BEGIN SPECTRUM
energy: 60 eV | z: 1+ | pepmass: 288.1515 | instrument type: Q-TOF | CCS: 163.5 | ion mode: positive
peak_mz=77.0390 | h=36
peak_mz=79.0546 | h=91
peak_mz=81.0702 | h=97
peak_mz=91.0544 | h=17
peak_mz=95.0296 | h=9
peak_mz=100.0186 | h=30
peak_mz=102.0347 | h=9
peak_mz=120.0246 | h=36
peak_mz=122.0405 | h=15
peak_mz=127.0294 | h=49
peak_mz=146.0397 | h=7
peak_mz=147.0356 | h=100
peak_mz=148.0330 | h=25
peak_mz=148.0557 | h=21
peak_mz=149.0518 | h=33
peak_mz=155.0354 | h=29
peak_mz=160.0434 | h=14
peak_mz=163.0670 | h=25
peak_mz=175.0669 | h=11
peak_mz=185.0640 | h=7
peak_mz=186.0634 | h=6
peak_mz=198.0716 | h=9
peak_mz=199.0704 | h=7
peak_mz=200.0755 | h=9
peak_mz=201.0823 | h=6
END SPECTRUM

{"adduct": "[M+H]+", "neutral_mass": "287.1434", "precursor_ion": "C16H19FN3O+", "diagnostic_ions": "77.0390 = phenyl", "formula": "C16H18FN3O", "groups": "amide; aniline nitrogen; nitrile; benzene ring; pyrrolidine; aryl fluoride", "smiles": "N#Cc1c(F)cccc1N1C(C(N)=O)CC2CCCCC21"}
